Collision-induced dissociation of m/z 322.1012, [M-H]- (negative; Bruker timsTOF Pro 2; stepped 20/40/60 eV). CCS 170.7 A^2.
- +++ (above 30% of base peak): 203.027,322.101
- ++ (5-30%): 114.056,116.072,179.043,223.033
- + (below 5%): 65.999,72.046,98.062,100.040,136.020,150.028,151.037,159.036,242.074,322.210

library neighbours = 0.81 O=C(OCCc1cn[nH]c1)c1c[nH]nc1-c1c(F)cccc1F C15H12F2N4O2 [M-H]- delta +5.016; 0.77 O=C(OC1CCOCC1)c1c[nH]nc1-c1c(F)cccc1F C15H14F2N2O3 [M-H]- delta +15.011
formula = C15H15F2N3O3
smiles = CC(CNC(C)=O)OC(=O)c1c[nH]nc1-c1c(F)cccc1F
